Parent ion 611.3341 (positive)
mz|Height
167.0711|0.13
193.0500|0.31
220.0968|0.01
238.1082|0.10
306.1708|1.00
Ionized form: [2M+H]+
Which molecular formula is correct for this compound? C17H23NO4
2D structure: CCN(C(=O)c1cc(OC)c2c(c1)OCCO2)C1CCCC1
Instrument: Bruker timsTOF Pro 2
Collision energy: 20/40/60 eV combined
Collision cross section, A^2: 244.6
